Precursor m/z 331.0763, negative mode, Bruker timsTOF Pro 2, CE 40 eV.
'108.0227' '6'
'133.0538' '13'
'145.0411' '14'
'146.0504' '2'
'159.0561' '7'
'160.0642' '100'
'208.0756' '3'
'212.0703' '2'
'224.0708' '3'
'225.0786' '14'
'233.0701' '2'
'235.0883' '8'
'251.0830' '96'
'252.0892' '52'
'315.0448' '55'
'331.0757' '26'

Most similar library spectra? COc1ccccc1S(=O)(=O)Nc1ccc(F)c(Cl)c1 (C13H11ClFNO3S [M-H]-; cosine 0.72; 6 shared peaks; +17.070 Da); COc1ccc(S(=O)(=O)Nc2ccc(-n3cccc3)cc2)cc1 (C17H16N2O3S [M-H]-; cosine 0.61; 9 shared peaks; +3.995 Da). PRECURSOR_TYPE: [M-H]-. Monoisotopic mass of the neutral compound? 332.0831. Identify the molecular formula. C16H16N2O4S. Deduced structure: COc1ccccc1S(=O)(=O)Nc1ccc2c(c1)CCC(=O)N2.
